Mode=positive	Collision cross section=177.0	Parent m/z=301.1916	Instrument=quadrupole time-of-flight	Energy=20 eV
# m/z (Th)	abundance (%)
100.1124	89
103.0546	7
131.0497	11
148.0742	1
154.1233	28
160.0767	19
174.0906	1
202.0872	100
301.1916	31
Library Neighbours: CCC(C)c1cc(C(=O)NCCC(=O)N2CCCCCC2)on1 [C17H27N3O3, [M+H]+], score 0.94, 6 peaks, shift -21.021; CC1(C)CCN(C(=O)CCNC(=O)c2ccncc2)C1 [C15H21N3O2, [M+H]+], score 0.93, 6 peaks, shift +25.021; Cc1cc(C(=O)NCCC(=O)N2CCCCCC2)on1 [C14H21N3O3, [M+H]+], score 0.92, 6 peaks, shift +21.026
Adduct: [M+H-NH3]+
Neutral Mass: 317.2103
Candidate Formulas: C18H27N3O2 (+1.7 ppm), C17H32ClNO2 (-4.0 ppm), C13H28ClN7 (+4.4 ppm), C16H26F3N3 (+9.4 ppm); 12 CHNOPSFCl formulas within 10 ppm
Formula: C18H27N3O2
Groups: amide; primary amine; benzene ring; piperidine
Smiles: CC1CCCN(C(=O)CCNC(=O)C(C)(N)c2ccccc2)C1
